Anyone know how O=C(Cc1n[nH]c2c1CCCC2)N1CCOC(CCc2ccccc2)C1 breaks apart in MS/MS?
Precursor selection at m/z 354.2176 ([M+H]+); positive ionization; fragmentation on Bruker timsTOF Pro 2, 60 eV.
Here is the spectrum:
faint [≤ 5 %]: 80.050	81.071	108.081	116.062	129.071
moderate [5–30 %]: 91.055	105.070	107.061	131.086	163.087
intense [> 30 %]: 135.092
